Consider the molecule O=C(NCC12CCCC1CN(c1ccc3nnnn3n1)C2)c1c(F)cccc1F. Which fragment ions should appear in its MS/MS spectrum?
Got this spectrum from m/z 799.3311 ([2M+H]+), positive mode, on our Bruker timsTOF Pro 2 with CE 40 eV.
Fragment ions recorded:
160.1120(0.03); 187.1236(0.02); 234.1095(0.02); 400.1693(1.00) <C19H20F2N7O+>
CCS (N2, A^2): 273.1
